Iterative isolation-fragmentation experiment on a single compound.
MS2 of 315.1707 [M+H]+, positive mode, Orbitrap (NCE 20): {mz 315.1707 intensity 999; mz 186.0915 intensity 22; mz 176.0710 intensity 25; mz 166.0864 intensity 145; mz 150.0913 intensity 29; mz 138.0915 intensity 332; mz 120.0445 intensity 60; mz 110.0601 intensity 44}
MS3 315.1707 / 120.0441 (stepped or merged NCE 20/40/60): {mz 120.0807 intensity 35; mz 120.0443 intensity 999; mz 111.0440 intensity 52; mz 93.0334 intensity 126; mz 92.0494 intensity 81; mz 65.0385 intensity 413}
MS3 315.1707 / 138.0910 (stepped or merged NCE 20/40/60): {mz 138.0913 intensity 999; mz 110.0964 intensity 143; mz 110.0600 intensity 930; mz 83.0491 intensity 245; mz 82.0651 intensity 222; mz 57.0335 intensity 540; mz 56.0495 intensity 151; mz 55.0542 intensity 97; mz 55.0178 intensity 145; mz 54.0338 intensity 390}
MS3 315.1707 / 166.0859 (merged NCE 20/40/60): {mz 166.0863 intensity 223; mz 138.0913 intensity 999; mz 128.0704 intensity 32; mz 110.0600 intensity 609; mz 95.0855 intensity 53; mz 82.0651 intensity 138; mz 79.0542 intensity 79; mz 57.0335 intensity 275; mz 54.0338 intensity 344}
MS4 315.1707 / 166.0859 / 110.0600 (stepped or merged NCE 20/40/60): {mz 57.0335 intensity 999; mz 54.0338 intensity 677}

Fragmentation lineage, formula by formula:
C18H23N2O3+, minus C11H17NO2 gives C7H6NO+
C18H23N2O3+, minus C10H11NO2 gives C8H12NO+
C18H23N2O3+, minus C9H11NO gives C9H12NO2+, minus C3H4O gives C6H8NO+
What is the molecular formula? C18H22N2O3. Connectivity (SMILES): C(=O)(Cc1c(CC)noc1CC)N1c2ccccc2OCC1C.
